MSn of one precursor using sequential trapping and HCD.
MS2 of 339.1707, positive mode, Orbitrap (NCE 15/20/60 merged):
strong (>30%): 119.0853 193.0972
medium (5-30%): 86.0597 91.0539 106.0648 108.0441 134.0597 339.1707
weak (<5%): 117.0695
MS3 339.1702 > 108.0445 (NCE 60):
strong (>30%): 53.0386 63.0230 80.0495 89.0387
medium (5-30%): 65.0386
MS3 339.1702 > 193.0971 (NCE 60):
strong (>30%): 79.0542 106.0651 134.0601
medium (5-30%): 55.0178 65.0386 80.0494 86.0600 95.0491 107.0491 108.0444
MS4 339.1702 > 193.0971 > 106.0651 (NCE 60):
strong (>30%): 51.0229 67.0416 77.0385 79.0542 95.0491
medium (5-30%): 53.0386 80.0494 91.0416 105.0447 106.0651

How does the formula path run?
C20H23N2O3+ -(C14H17NO2)-> C6H6NO+
C20H23N2O3+ -(C10H10O)-> C10H13N2O2+ -(C3H5NO2)-> C7H8N+
Question: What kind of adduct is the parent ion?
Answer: [M+H]+
Question: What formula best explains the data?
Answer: C20H22N2O3
Question: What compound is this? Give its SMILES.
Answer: CNC(=O)C1CN(C(=O)Cc2cc(C)ccc2C)c2ccccc2O1
